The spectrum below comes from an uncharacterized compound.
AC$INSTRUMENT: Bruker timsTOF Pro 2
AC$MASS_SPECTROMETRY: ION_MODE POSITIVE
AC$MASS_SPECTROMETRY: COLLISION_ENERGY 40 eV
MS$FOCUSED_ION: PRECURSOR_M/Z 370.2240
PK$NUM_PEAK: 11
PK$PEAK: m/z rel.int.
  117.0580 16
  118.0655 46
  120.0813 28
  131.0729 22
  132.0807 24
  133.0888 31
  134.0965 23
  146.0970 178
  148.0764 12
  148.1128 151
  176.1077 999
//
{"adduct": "[M+H]+", "formula": "C20H27N5O2", "name": "5-[({[2-(morpholin-4-yl)phenyl]methyl}amino)methyl]-4H,5H,6H,7H-pyrazolo[1,5-a]pyridine-3-carboxamide", "smiles": "NC(=O)c1cnn2c1CC(CNCc1ccccc1N1CCOCC1)CC2"}
